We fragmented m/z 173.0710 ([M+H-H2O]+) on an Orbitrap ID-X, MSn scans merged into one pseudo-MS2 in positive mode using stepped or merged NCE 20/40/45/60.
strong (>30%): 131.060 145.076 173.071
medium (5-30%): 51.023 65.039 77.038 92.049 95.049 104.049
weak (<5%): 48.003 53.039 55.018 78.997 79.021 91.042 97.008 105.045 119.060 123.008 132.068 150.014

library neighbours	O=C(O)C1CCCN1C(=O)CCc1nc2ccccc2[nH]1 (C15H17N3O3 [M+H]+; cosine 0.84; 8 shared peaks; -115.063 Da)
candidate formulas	C10H10N2O2 (+0.3 ppm), C5H11ClN6 (+4.8 ppm)
formula	C10H10N2O2
fragments	145.076 C9H9N2+; 131.060 C8H7N2+; 77.038 C6H5+
smiles	n1c(CCC(=O)O)[nH]c2ccccc12
name	Procodazole
